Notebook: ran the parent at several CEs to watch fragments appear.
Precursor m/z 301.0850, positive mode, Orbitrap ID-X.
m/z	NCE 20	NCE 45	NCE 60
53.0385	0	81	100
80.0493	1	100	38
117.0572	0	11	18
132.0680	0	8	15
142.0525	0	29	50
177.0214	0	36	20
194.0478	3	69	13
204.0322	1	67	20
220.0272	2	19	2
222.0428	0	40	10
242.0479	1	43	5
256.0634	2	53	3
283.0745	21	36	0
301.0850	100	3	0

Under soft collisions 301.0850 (C15H14ClN4O+) leads; under hard collisions 53.0385 (C4H5+) leads.
1. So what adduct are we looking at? [M+H]+
2. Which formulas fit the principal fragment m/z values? 283.0745 C15H12ClN4+; 256.0634 C14H11ClN3+; 242.0479 C13H9ClN3+; 222.0428 C10H9ClN3O+; 220.0272 C10H7ClN3O+; 204.0322 C10H7ClN3+; 194.0478 C9H9ClN3+; 177.0214 C9H6ClN2+
3. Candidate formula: C15H13ClN4O
4. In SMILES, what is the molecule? N#CC1(CC(=O)Nc2ccn(-c3ccccc3Cl)n2)CC1
5. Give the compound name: N-[1-(2-chlorophenyl)-1H-pyrazol-3-yl]-2-(1-cyanocyclopropyl)acetamide
